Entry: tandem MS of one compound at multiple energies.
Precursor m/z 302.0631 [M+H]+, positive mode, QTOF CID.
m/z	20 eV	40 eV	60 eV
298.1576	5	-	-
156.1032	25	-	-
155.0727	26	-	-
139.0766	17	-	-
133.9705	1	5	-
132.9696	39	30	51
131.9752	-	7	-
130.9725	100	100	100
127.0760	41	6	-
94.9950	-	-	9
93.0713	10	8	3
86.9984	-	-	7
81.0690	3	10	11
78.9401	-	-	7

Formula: C13H16ClNO3S
Smiles: O=C(O)C1CCC(C(=O)NCc2ccc(Cl)s2)CC1
